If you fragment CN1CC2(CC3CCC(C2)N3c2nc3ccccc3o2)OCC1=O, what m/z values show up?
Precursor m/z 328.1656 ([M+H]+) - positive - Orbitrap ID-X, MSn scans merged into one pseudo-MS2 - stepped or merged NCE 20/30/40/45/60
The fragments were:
strong (>30%): 135.0551 258.1237 328.1656
medium (5-30%): 65.0385 68.0130 105.0697 212.0819 230.0925
